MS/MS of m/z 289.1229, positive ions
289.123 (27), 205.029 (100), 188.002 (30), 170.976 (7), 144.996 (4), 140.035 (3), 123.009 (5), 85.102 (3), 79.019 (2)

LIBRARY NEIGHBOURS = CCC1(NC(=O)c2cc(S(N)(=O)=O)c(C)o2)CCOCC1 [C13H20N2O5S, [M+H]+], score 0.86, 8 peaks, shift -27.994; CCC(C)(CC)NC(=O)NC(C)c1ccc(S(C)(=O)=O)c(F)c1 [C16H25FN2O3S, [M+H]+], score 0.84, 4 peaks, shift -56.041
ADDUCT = [M+H]+
NEUTRAL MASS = 288.1144
CANDIDATE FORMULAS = C13H16N6S (-0.3 ppm), C12H20N2O4S (+4.3 ppm), C14H18F2O4 (-5.9 ppm); 35 CHNOPSFCl formulas within 10 ppm
FORMULA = C12H20N2O4S
FRAGMENTS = 205.029 C6H9N2O4S+, 188.002 C6H6NO4S+, 170.976 C6H3O4S+
SMILES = Cc1oc(C(=O)NC(C)C(C)(C)C)cc1S(N)(=O)=O
NAME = N-(3,3-dimethylbutan-2-yl)-5-methyl-4-sulfamoylfuran-2-carboxamide
INSTRUMENT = Bruker timsTOF Pro 2
COLLISION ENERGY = stepped 20/40/60 eV
